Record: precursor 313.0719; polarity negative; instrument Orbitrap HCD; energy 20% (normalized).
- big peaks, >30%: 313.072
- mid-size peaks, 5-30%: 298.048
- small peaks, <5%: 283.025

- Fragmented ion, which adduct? [M-H]-
- Elemental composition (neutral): C17H14O6
- What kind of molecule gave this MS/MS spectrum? Phenylpropanoids and polyketides / Flavonoids
- Biosynthetic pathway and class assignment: Shikimates and Phenylpropanoids > Flavonoids > Flavonols
- Name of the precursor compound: Ermanin
- Structural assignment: COc1ccc(-c2oc3cc(O)cc(O)c3c(=O)c2OC)cc1
